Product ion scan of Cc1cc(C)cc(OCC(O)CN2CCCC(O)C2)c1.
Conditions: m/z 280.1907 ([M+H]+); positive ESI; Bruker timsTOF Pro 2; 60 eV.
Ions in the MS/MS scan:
68.050 206 C4H6N+
69.058 212 C4H7N+
77.039 708 C6H5+
79.054 530 C6H7+
82.065 309 C5H8N+
84.081 439 C5H10N+
91.054 431 C7H7+
96.081 922 C6H10N+
97.089 227 C6H11N+
103.054 290 C8H7+
105.070 855 C8H9+
107.049 179 C7H7O+
114.092 999 C6H12NO+
122.098 174 C8H12N+
124.112 251 C8H14N+
140.108 172 C8H14NO+
